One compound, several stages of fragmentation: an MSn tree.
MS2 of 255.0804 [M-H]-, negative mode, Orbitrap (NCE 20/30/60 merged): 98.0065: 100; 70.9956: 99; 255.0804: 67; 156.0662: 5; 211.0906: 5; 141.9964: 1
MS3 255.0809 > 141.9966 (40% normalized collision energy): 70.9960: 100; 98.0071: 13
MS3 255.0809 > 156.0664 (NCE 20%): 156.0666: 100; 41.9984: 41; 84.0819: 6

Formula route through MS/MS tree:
C11H15N2O3S- -(C4H5NS)-> C7H10NO3-
Formula: C11H16N2O3S
Smiles: Cc1ncsc1C(=O)NC(C(=O)O)C(C)(C)C
